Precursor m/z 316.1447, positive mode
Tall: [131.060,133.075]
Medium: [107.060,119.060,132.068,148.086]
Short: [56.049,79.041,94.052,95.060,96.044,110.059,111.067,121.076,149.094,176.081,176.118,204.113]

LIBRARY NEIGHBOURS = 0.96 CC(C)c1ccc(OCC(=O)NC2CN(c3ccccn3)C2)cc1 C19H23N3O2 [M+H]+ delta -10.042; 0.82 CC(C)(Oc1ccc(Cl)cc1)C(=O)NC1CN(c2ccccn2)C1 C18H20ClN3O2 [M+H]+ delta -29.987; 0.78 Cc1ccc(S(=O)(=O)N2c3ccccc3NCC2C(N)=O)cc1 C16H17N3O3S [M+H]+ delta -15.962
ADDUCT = [M+H]+
CANDIDATE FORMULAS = C17H18FN3O2 (-2.8 ppm), C12H21N5O3S (+2.9 ppm), C9H20ClF2N7O (-3.7 ppm); 21 CHNOPSFCl formulas within 5 ppm
FORMULA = C17H18FN3O2
GROUPS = amide, benzene ring, pyridine, aryl fluoride
SMILES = CC(Oc1ccccc1F)C(=O)NC1CN(c2ccccn2)C1
INSTRUMENT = Orbitrap ID-X
COLLISION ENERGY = 60% (normalized)
